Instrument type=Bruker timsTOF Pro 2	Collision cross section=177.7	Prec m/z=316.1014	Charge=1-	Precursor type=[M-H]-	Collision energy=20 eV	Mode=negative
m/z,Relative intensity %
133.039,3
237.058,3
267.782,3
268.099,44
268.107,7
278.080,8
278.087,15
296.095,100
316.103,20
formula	C15H13F2N5O
fragments	296.095 C15H11FN5O-, 268.099 C14H11FN5-
groups	alcohol, benzene ring, pyrrolidine, imidazole, pyrimidine, aryl fluoride
smiles	OC1CC(c2cc(F)ccc2F)N(c2ncnc3nc[nH]c23)C1
